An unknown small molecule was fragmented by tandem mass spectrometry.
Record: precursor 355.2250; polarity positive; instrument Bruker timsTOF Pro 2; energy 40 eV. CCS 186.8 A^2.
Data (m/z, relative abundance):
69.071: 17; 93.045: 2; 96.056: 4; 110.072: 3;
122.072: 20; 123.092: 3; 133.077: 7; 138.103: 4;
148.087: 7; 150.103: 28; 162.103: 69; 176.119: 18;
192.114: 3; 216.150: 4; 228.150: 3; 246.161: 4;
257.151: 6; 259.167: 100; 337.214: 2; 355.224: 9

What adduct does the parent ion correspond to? [M+H]+. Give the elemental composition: C19H26N6O. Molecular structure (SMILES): Cc1cncc(N2CCCC(c3n[nH]cc3NC(=O)C3CCCC3)C2)n1.
